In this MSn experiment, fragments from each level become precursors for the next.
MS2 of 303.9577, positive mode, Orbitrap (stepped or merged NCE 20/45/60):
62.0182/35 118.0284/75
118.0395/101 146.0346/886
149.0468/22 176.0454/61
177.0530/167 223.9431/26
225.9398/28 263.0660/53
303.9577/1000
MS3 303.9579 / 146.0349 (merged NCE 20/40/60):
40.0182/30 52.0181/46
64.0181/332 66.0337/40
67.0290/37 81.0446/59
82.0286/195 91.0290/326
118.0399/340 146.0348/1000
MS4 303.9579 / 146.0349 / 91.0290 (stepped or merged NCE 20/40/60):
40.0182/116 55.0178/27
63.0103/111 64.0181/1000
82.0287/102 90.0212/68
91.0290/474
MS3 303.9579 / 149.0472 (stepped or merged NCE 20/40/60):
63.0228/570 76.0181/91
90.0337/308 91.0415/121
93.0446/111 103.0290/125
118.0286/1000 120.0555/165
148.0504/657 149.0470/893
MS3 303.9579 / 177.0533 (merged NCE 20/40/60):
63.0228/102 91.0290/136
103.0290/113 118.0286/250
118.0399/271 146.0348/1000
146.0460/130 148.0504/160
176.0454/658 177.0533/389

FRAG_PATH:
C8H7IN3O2+, minus CH3IO gives C7H4N3O+, minus C2HNO gives C5H3N2+
C8H7IN3O2+, minus I gives C8H7N3O2+
{"adduct": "[M+H]+", "formula": "C8H6IN3O2", "name": "METHYL 3-IODO-1H-PYRAZOLO[3,4-B]PYRIDINE-5-CARBOXYLATE", "smiles": "COC(=O)c1cnc2n[nH]c(I)c2c1"}
